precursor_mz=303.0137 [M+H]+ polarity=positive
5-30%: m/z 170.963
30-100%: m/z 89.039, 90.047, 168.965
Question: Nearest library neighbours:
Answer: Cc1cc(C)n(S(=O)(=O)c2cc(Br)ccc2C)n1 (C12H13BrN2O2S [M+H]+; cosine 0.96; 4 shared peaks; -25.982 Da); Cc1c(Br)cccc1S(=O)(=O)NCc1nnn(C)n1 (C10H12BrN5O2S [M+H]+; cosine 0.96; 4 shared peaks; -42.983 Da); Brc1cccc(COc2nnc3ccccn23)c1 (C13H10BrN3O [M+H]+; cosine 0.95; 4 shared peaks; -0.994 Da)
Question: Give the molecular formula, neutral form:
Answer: C14H11BrN2O
Question: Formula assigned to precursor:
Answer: C14H12BrN2O+
Question: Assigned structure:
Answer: Cc1ccn(Cc2ccccc2Br)c(=O)c1C#N
Question: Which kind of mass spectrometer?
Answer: Bruker timsTOF Pro 2
Question: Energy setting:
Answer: 60 eV
